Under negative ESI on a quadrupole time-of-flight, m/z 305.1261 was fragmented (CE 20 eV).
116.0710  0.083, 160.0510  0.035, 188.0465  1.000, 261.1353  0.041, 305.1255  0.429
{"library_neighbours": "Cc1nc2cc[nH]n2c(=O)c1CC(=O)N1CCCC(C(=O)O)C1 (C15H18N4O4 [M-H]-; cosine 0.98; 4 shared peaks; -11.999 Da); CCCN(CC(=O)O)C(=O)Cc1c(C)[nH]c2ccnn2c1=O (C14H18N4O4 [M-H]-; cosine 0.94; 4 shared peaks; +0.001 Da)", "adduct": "[M-H]-", "candidate_formulas": "C14H24ClFN2S (+0.3 ppm), C14H18N4O4 (+1.9 ppm), C15H14N8 (-2.5 ppm), C15H19FN4S (+6.3 ppm), C14H21ClF2N2O (+7.6 ppm); 29 CHNOPSFCl formulas within 10 ppm", "formula": "C14H18N4O4", "fragments": "261.1353 C13H17N4O2-; 188.0465 C9H6N3O2-; 160.0510 C8H6N3O-; 116.0710 C5H10NO2-", "smiles": "Cc1[nH]c2ccnn2c(=O)c1CC(=O)NC(C(=O)O)C(C)C"}
